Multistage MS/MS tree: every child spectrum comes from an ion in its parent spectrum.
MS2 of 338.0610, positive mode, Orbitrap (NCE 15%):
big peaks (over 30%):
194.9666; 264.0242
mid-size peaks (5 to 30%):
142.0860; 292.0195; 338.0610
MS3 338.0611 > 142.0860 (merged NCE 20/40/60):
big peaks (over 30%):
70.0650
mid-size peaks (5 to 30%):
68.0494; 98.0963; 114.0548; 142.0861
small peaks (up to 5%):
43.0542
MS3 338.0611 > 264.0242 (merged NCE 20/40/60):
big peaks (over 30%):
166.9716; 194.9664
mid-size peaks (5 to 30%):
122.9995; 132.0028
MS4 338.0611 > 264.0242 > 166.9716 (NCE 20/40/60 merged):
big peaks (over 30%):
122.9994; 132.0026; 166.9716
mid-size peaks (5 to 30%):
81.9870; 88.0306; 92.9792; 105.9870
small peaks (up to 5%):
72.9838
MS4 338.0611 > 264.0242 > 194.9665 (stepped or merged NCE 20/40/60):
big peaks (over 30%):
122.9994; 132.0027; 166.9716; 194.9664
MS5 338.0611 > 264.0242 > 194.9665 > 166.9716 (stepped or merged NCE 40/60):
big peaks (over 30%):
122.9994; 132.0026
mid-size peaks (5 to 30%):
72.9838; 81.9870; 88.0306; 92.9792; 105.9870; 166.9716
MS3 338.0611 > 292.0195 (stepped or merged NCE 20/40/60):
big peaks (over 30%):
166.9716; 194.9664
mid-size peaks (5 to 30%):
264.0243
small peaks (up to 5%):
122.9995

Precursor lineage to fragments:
C16H17ClNO3S+ -(C9H5ClOS)-> C7H12NO2+
C16H17ClNO3S+ -(C3H6O2)-> C13H11ClNOS+ -(C5H7NO)-> C8H4ClS+
C16H17ClNO3S+ -(C3H6O2)-> C13H11ClNOS+ -(C4H7N)-> C9H4ClOS+ -(CO)-> C8H4ClS+
C16H17ClNO3S+ -(C2H6O)-> C14H11ClNO2S+
ADDUCT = [M+H]+
FORMULA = C16H16ClNO3S
SMILES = CCOC(=O)C1CCCN1C(=O)c1sc2ccccc2c1Cl
